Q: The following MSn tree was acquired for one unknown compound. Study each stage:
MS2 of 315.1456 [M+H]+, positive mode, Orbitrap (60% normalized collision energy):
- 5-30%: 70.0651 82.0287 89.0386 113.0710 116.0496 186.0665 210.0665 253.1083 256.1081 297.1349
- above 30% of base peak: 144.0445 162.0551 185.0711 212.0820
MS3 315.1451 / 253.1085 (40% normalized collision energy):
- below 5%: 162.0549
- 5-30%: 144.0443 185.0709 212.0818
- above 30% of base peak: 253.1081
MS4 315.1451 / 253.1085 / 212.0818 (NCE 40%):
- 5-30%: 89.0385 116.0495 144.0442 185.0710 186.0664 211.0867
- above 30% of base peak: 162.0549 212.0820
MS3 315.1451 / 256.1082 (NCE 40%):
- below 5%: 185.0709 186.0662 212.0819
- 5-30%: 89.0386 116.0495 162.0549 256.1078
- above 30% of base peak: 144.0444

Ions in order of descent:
C16H19N4O3+, minus C2H6O2 gives C14H13N4O+, minus C2H3N gives C12H10N3O+
C16H19N4O3+, minus C2H5NO gives C14H14N3O2+
Candidate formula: C16H18N4O3
Annotation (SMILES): Cc1cc(Nc2ccccc2C(=O)O)nc(N2CCOCC2)n1
